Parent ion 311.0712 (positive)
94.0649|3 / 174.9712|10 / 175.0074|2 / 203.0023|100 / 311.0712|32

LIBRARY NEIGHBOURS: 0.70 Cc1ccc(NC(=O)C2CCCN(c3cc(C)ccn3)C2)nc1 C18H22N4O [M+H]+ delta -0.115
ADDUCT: [M+H]+
NEUTRAL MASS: 310.0640
FORMULA: C15H16Cl2N2O
PRECURSOR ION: C15H17Cl2N2O+
SMILES: CCOc1c(Cl)cc(Cl)cc1CNCc1cccnc1
NAME: N-(3,5-dichloro-2-ethoxybenzyl)-N-(3-pyridinylmethyl)amine
INSTRUMENT: Orbitrap ID-X
COLLISION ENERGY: NCE 20%
